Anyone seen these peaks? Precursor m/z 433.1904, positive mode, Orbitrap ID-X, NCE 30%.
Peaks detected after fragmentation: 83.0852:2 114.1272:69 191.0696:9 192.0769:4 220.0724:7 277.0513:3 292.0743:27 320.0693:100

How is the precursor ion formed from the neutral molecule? [M+H]+. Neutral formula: C21H28N4O4S. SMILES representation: COc1ccc(C(c2sc3ncnn3c2O)N(C)C2CCCCC2)c(OC)c1OC. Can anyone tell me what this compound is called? 5-[[cyclohexyl(methyl)amino](2,3,4-trimethoxyphenyl)methyl][1,3]thiazolo[3,2-b][1,2,4]triazol-6-ol.
